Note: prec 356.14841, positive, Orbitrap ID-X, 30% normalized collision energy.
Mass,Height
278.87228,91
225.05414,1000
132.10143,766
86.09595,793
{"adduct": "[M+H]+", "neutral_mass": "355.1420", "formula": "C20H21NO5", "class": "Carboxylic acids and derivatives / Amino acids, peptides, and analogues", "name": "N-[(3-HYDROXY-6-OXO-6H-BENZO[C]CHROMEN-4-YL)METHYL]-L-LEUCINE", "smiles": "c1cc(O)c(CNC(CC(C)C)C(=O)O)c2oc(=O)c3ccccc3c12"}
